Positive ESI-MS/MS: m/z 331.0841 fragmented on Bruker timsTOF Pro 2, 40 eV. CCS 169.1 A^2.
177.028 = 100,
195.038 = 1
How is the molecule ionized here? [M+H]+. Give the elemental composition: C13H13F3N4OS. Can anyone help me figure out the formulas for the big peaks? 177.028 C6H4F3N2O+. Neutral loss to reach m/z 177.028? C7H10N2S. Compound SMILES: Cc1csc(N(C(=O)c2cc(C(F)(F)F)n(C)n2)C2CC2)n1.
